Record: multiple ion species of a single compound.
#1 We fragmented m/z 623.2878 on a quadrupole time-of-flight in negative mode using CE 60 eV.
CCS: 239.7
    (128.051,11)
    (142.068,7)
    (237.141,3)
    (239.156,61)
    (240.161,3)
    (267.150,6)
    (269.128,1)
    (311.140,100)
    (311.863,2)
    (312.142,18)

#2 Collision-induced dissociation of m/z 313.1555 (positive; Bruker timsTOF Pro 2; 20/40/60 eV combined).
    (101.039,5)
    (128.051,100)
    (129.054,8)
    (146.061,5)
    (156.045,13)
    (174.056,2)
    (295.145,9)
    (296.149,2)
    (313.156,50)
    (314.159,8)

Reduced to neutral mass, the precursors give 312.1475 from 623.2878 as [2M-H]-, 312.1482 from 313.1555 as [M+H]+.
Q: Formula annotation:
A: C18H20N2O3
Q: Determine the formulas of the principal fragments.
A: from the [M+H]+ precursor, 295.145 C18H19N2O2+, 156.045 C10H6NO+, 146.061 C9H8NO+, 128.051 C9H6N+
Q: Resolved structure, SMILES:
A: O=C(O)CCC1CCCN(C(=O)c2nccc3ccccc23)C1
